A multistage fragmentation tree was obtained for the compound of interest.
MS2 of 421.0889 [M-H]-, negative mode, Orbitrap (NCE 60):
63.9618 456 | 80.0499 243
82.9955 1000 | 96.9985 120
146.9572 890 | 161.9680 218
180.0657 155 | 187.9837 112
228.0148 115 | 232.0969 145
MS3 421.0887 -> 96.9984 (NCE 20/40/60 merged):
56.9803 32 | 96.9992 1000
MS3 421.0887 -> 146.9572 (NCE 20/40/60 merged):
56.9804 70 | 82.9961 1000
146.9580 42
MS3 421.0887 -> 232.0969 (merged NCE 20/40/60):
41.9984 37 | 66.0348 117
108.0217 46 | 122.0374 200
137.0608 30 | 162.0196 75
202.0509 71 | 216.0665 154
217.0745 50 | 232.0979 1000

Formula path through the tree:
C19H21N2O5S2- -(C15H18NO5S)-> C4H3NS-
C19H21N2O5S2- -(C15H18N2O3)-> C4H3O2S2-
C19H21N2O5S2- -(C6H7NO2S2)-> C13H14NO3-
Question: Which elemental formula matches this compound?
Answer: C19H22N2O5S2
Question: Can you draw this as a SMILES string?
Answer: COc1cc(OC)cc(C(=O)N2CC3CC2CC3NS(=O)(=O)c2cccs2)c1
